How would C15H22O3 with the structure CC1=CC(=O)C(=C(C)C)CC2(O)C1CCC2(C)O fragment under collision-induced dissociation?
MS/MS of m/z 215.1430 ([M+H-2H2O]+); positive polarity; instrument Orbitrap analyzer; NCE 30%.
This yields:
high	145.1008 [C11H13+], 173.0960 [C12H13O+], 187.1478 [C14H19+], 215.1431 [C15H19O+]
mid	43.0541 [C3H7+], 81.0695 [C6H9+], 119.0848 [C9H11+], 131.0849 [C10H11+], 155.0849 [C12H11+], 157.1007 [C12H13+], 159.0802 [C11H11O+], 167.0852 [C13H11+]
